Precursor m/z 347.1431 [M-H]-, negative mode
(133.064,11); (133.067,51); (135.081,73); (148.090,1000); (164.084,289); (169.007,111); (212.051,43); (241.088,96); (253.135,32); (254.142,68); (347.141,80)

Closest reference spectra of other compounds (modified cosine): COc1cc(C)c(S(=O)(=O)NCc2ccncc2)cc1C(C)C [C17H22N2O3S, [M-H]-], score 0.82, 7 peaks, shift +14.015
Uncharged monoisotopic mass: 348.1508
Formulas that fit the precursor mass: C18H24N2O3S (-1.1 ppm), C9H26FN6O3PS (-1.4 ppm), C15H25FN2O4S (-4.4 ppm), C9H23F2N6O4P (+5.0 ppm); 66 CHNOPSFCl formulas within 10 ppm
Neutral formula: C18H24N2O3S
Formula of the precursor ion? C18H23N2O3S-
Determine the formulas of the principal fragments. 169.007 C6H5N2O2S-; 148.090 C10H12O-; 135.081 C9H11O-
Degree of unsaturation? 8
Structure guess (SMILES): CCOc1cc(C)c(C(C)C)cc1S(=O)(=O)NCc1ccncc1
Instrument: Bruker timsTOF Pro 2
CE: 40 eV
Collision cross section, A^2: 190.1
